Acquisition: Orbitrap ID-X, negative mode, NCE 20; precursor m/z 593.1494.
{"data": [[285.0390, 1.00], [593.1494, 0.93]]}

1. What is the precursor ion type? [M-H]-
2. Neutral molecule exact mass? 594.1585
3. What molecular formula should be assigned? C27H30O15
4. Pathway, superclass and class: Shikimates and Phenylpropanoids > Flavonoids
5. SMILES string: CC1OC(OCC2OC(Oc3c(-c4ccc(O)cc4)oc4cc(O)cc(O)c4c3=O)C(O)C(O)C2O)C(O)C(O)C1O
6. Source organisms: Ginkgo biloba, Camellia sinensis, Prunus avium, among others
